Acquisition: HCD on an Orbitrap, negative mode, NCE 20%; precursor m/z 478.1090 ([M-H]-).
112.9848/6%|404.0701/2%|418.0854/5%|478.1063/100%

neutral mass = 479.1160
formula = C24H19ClFN5O3
rdbe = 17
smiles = N#Cc1ccc(Cn2nc(-c3cc(Cl)c(NCC(O)CO)nc3F)c3ccccc3c2=O)cc1
name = HBV-IN-4
